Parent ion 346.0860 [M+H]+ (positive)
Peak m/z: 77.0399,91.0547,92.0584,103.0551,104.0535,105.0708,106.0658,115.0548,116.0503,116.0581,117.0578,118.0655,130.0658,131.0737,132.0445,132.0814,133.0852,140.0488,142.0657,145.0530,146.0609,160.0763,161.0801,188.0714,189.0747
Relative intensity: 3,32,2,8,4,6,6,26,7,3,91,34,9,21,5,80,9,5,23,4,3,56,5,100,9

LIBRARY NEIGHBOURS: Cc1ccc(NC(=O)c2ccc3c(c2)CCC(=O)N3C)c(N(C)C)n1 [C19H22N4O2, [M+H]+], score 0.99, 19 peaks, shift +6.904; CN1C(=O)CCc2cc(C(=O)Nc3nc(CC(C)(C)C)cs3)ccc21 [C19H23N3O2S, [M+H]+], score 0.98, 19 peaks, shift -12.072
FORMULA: C16H15N3O4S
FRAGMENTS: 188.0714 C11H10NO2+, 160.0763 C10H10NO+, 142.0657 C10H8N+, 132.0814 C9H10N+, 118.0655 C8H8N+, 117.0578 C8H7N+, 115.0548 C9H7+, 91.0547 C7H7+
SMILES: CN1C(=O)CCc2cc(C(=O)NCc3nc(C(=O)O)cs3)ccc21
INSTRUMENT: Bruker timsTOF Pro 2
COLLISION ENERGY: 60 eV
CCS: 185.8
